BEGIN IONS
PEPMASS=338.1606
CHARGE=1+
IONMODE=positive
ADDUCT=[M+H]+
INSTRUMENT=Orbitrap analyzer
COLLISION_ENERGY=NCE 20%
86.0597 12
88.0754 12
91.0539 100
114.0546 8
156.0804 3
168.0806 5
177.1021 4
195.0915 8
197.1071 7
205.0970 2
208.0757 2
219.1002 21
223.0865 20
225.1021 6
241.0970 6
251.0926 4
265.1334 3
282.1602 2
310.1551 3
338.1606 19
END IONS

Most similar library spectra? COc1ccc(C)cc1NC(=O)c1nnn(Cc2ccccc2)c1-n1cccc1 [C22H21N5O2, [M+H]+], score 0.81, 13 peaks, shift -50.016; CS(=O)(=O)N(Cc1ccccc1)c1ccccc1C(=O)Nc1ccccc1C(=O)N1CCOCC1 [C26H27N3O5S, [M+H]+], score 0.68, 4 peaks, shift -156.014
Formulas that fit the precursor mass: C10H23N7O4S (+0.3 ppm), C18H19N5O2 (-1.6 ppm), C9H21FN9O2P (-2.0 ppm), C12H24ClF4N3O (-3.2 ppm), C13H22F3N5S (-4.4 ppm); 19 CHNOPSFCl formulas within 5 ppm
Formula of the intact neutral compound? C18H19N5O2
Annotated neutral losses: C4H9NO (morpholine) to 251.0926
Diagnostic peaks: 91.0539 = benzyl/tropylium
How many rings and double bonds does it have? 12
Structural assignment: O=C(c1nnn(Cc2ccccc2)c1-n1cccc1)N1CCOCC1
